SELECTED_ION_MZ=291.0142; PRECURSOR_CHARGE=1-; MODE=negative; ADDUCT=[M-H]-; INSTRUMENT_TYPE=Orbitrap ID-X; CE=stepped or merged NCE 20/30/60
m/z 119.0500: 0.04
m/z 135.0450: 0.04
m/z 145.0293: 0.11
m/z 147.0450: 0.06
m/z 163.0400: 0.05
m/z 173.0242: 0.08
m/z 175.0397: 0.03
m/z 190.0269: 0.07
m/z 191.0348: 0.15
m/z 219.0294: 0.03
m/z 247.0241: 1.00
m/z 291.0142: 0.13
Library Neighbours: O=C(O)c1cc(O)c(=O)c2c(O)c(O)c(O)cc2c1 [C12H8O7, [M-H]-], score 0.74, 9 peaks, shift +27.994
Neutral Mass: 292.0219
Formula: C13H8O8
Precursor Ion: C13H7O8-
Neutral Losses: CO2 (carbon dioxide) to 247.0241
Class: Phenylpropanoids and polyketides / Isocoumarins and derivatives
Np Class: Shikimates and Phenylpropanoids; Coumarins
Groups: carboxylic acid; ketone; phenol; benzene ring
Smiles: O=C1CC(C(=O)O)c2c1oc(=O)c1cc(O)c(O)c(O)c21
Name: (1S)-7,8,9-trihydroxy-3,5-dioxo-1,2-dihydrocyclopenta[c]isochromene-1-carboxylic acid
Reported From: Punica granatum, Phyllanthus niruri, Phyllanthus virgatus, Phyllanthus urinaria, among others
